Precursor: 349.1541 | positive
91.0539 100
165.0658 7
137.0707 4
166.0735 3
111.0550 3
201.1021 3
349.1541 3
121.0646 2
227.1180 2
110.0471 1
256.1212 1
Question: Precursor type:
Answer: [M+H]+
Question: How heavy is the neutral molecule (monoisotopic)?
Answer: 348.1474
Question: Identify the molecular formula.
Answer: C21H20N2O3
Question: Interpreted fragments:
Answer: 166.0735 C8H10N2O2+; 165.0658 C8H9N2O2+; 137.0707 C7H9N2O+; 111.0550 C5H7N2O+; 91.0539 C7H7+
Question: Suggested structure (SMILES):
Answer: CC(Oc1ccccc1)C(=O)Nc1ncccc1OCc1ccccc1
Question: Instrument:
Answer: Orbitrap ID-X
Question: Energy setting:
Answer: NCE 30
